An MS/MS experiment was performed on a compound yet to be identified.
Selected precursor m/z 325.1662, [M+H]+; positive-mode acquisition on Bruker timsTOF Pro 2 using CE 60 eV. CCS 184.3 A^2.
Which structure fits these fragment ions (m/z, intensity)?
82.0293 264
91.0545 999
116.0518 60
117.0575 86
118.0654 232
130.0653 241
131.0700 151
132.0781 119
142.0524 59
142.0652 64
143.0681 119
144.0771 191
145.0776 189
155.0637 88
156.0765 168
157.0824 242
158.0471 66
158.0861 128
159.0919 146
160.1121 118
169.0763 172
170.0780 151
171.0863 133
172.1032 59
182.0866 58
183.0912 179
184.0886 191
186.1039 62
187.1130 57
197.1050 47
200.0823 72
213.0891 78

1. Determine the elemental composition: C18H20N4O2
2. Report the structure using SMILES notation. c1(-n2ncc(NC(=O)c3cc(C)no3)c2CCC)cccc(C)c1
